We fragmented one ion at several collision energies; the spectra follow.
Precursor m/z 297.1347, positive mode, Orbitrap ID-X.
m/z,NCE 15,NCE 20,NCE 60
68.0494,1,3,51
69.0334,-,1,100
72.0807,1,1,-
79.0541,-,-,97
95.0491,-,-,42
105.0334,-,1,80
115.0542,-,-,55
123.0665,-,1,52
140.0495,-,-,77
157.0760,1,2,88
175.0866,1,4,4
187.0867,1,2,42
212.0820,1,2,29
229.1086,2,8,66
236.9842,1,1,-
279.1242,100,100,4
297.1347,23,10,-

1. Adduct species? [M+H]+
2. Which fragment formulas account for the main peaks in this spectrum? 279.1242 C16H15N4O+; 229.1086 C12H13N4O+; 187.0867 C11H11N2O+; 157.0760 C10H9N2+; 140.0495 C10H6N+; 123.0665 C5H7N4+; 105.0334 C7H5O+; 79.0541 C6H7+
3. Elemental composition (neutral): C16H16N4O2
4. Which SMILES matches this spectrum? c1(C2CC2)nc(Cn2cc(C(O)c3ccccc3)cn2)no1
